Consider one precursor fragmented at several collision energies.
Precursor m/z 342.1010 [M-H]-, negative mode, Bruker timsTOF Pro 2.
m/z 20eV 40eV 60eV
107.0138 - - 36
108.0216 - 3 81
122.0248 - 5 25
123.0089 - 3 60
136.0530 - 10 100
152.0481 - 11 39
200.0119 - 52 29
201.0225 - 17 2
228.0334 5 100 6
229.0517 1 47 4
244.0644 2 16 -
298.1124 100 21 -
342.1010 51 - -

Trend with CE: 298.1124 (C14H20NO4S-) dominant early, 136.0530 (C8H8O2-) dominant late.
1. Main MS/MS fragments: 298.1124 C14H20NO4S-; 244.0644 C10H14NO4S-; 228.0334 C9H10NO4S-; 201.0225 C8H9O4S-; 136.0530 C8H8O2-
2. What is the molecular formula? C15H21NO6S
3. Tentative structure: CCOc1ccc(S(=O)(=O)N2CCC(C(=O)O)C2)cc1OCC
